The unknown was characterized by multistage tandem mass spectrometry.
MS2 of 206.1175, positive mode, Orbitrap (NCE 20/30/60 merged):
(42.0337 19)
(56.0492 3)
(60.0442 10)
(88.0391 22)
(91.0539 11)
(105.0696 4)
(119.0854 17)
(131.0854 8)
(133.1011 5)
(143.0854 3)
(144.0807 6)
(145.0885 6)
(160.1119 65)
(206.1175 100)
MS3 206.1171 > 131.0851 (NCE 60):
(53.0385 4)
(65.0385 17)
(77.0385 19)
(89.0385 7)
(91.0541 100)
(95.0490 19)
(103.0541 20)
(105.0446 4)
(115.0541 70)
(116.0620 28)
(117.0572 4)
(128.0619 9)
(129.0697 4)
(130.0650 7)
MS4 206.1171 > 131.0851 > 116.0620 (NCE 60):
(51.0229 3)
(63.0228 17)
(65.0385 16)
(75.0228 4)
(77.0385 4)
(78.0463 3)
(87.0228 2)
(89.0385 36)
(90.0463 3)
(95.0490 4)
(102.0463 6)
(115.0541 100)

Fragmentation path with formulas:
C12H16NO2+ -(C2H5NO2)-> C10H11+ -(CH3)-> C9H8+
{"adduct": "[M+H]+", "formula": "C12H15NO2", "smiles": "Cc1cccc2c1CCN(CC(=O)O)C2", "name": "2-(5-methyl-1,2,3,4-tetrahydroisoquinolin-2-yl)acetic acid"}
